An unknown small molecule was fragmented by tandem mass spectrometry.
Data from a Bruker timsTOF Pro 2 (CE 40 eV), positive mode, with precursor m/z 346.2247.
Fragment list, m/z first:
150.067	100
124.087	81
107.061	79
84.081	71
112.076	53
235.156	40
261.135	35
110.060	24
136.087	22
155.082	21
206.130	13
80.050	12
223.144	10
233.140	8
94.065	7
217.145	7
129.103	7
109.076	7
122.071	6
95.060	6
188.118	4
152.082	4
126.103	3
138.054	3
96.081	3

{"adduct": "[M+H]+", "formula": "C18H27N5O2", "smiles": "O=C(NC1CCCC1)N1CCCC(C(=O)N2CCc3[nH]ncc3C2)C1", "name": "N-cyclopentyl-3-{1H,4H,5H,6H,7H-pyrazolo[4,3-c]pyridine-5-carbonyl}piperidine-1-carboxamide"}
